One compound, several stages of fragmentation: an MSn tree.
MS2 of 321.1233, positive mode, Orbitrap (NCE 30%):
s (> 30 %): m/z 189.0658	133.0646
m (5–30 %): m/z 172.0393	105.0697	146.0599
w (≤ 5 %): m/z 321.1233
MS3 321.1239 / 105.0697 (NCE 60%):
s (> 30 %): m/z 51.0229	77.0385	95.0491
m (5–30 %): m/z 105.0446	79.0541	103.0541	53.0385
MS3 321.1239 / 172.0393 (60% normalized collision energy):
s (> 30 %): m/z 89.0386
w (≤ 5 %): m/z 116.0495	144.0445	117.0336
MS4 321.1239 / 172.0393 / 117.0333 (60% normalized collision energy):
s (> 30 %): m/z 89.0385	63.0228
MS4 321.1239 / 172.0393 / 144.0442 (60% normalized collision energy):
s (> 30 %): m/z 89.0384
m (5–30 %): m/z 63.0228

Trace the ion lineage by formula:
C19H17N2O3+, minus C11H8N2O3 gives C8H9+
C19H17N2O3+, minus C9H11NO gives C10H6NO2+, minus C2HNO gives C8H5O+
C19H17N2O3+, minus C9H11NO gives C10H6NO2+, minus CO gives C9H6NO+
ADDUCT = [M+H]+
FORMULA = C19H16N2O3
SMILES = O=C(NC1c2ccccc2OC1C)c1c[nH]c(=O)c2ccccc12
